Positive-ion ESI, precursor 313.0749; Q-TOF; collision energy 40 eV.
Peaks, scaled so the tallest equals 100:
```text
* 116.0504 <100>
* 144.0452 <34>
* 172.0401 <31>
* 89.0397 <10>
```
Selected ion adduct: [M+H]+. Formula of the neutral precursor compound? C17H13ClN2O2. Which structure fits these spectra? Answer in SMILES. Cc1ccc(NC(=O)c2coc(-c3ccccc3)n2)c(Cl)c1.
